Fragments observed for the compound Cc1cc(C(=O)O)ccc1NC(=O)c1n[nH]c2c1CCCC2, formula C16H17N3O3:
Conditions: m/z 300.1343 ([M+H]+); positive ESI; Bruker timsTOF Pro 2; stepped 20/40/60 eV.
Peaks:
>30%: m/z 149.071, 134.060
5-30%: m/z 77.039
<5%: m/z 121.040, 106.066, 94.065
Ion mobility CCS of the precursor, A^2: 174.2
